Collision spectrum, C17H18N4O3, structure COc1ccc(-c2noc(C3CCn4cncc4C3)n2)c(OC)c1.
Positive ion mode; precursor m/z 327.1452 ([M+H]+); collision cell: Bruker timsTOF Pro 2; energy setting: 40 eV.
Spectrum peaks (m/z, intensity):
77.0388 5
81.0450 7
94.0656 11
104.0498 9
107.0607 2
119.0608 3
121.0765 100
149.0714 7
164.0585 2
327.1461 3
Collision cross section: 183.9
